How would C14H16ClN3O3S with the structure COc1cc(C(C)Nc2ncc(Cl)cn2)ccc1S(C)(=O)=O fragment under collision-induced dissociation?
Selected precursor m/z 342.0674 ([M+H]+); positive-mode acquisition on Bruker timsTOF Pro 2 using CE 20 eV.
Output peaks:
130.0171 83 C4H5ClN3+
150.0685 5
151.0758 14
156.0333 2 C6H7ClN3+
213.0585 61 C10H13O3S+
262.0747 4 C13H13ClN3O+
342.0677 100 C14H17ClN3O3S+
CCS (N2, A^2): 178.1
